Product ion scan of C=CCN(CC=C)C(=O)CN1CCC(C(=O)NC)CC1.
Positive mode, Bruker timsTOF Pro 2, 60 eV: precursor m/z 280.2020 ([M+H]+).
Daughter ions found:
strong (>30%): 96.082 112.076 126.092
medium (5-30%): 79.055 80.050 81.058 84.082 94.066 95.074 98.097 155.119
weak (<5%): 68.050 77.039 95.050 96.045 124.077
